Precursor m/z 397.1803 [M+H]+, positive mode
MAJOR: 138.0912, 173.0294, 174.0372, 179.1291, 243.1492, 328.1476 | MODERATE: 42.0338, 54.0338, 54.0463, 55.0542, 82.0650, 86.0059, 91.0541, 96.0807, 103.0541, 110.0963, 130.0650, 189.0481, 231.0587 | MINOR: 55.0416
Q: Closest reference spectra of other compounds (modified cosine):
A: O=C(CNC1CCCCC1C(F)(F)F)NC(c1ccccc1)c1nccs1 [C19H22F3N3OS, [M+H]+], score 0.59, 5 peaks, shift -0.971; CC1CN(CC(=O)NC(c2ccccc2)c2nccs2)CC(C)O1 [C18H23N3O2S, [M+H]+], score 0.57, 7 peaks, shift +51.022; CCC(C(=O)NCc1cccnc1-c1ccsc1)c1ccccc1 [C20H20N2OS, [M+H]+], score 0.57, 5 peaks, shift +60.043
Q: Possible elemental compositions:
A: C20H24N6OS (-0.5 ppm), C18H33ClO5S (-1.8 ppm), C11H24F4N6O5 (-3.6 ppm), C18H30ClFO6 (+3.9 ppm), C22H33ClS2 (+4.6 ppm); 56 CHNOPSFCl formulas within 5 ppm
Q: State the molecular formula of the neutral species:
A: C20H24N6OS
Q: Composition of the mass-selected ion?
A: C20H25N6OS+
Q: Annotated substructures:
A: amide, tertiary amine, benzene ring, piperidine, thiazole
Q: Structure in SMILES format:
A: O=C(CN1CCC(Cn2ccnn2)CC1)NC(c1ccccc1)c1nccs1
Q: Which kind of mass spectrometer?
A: Orbitrap ID-X, MSn scans merged into one pseudo-MS2
Q: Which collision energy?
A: merged NCE 15/20/30/40/60
